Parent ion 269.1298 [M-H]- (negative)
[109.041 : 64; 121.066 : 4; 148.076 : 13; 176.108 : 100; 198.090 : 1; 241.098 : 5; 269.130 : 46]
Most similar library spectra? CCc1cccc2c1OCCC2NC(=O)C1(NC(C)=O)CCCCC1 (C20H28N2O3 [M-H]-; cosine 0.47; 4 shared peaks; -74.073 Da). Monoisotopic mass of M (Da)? 270.1368. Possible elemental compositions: C16H18N2O2 (+0.9 ppm), C13H22ClF3 (+3.2 ppm), C8H22N4O4S (+3.3 ppm); 21 CHNOPSFCl formulas within 10 ppm. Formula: C16H18N2O2. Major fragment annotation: 241.098 C14H13N2O2-, 176.108 C11H14NO-, 148.076 C9H10NO-, 121.066 C8H9O-, 109.041 C5H5N2O-. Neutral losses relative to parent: C2H4 (ethylene) to 241.098. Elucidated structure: Cc1cc(C)c2c(c1)C(NC(=O)c1ccc[nH]1)CCO2. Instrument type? Bruker timsTOF Pro 2. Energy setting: 20 eV. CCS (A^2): 172.6.
